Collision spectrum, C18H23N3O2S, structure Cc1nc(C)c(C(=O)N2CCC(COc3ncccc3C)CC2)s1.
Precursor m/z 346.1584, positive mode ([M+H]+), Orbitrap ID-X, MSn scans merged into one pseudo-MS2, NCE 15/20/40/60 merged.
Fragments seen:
abundant [30-100%]: 70.9949; 112.0214; 140.0163; 237.1058
less abundant [5-30%]: 44.9794; 98.0962; 346.1586
low abundance [0-5%]: 110.0597
